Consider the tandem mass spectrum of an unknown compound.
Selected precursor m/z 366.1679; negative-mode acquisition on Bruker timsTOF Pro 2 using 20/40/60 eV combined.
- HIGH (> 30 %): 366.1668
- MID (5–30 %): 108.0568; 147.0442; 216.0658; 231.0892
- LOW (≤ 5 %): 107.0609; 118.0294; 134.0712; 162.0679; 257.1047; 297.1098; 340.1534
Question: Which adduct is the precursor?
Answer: [M-H]-
Question: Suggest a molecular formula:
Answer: C18H21N7O2
Question: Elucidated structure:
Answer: Cn1[nH]c(=O)c2c(C(=O)N3CCN(c4ccnc(C)n4)CC3)cc(C)nc21
